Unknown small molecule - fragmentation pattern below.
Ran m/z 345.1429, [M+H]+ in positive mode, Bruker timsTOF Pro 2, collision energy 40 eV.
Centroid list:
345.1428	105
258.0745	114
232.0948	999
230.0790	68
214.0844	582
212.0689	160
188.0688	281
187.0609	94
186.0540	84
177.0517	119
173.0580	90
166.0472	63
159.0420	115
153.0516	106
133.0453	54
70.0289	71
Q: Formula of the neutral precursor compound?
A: C16H19F3N2O3
Q: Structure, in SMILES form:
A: C(=O)(NC1CCOC1)N1CCOC(c2ccc(C(F)(F)F)cc2)C1
Q: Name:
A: N-(oxolan-3-yl)-2-[4-(trifluoromethyl)phenyl]morpholine-4-carboxamide
